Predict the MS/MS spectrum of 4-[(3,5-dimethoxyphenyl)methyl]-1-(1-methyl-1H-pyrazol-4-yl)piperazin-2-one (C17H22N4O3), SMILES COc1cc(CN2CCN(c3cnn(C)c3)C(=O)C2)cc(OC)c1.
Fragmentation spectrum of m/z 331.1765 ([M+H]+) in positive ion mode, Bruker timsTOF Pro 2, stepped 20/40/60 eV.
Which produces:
77.0391 (11, C6H5+), 78.0464 (4, C6H6+), 91.0547 (15, C7H7+), 108.0574 (4, C5H6N3+), 121.0652 (9, C8H9O+), 136.0522 (2, C6H6N3O+), 151.0758 (100, C9H11O2+), 180.1018 (2, C10H14NO2+), 206.1178 (5, C12H16NO2+), 243.1131 (9), 286.1552 (4, C16H20N3O2+), 303.1818 (16, C16H23N4O2+), 331.1768 (11, C17H23N4O3+)
